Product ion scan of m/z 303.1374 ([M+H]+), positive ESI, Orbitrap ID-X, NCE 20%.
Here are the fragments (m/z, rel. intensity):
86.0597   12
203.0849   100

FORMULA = C13H22N2O4S
SMILES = CC(C)(C)OC(=O)N1CC(O)CC1C(=O)N1CCSC1
